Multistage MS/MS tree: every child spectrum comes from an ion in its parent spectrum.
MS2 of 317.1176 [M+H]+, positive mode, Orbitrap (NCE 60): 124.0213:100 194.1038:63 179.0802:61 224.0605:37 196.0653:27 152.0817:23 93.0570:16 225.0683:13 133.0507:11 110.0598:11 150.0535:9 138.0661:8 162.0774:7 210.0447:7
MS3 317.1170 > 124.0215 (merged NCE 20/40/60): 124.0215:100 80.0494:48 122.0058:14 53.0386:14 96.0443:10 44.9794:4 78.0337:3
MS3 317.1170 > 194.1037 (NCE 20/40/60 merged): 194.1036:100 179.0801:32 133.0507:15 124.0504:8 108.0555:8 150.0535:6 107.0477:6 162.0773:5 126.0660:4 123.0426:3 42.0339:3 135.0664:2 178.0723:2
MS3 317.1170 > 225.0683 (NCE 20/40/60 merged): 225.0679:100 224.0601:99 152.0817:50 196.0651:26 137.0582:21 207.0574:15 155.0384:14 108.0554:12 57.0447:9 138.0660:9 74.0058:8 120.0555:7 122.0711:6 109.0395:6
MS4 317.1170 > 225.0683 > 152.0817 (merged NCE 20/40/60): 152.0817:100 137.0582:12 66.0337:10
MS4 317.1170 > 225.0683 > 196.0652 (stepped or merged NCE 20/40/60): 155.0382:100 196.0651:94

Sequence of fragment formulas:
C14H17N6OS+ -(C8H11N5O)-> C6H6NS+
C14H17N6OS+ -(C6H5NS)-> C8H12N5O+
C14H17N6OS+ -(C6H6N)-> C8H11N5OS+ -(CHO)-> C7H10N5S+
{"formula": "C14H16N6OS", "smiles": "c1ccc(CSc2nnc(-c3cn(C)nc3OC)n2C)nc1"}
